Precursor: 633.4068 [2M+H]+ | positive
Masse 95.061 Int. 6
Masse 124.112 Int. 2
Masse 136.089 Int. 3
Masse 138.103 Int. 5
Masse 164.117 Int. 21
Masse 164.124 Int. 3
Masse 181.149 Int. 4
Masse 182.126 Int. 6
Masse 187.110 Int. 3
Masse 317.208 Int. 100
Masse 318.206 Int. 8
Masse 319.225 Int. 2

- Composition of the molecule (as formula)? C16H24N6O
- Please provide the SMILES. CC(C)c1nnc2n1CC(NC(=O)CCc1cnn(C)c1)CC2
- Instrument: Bruker timsTOF Pro 2
- Collision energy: 60 eV
- CCS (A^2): 240.3
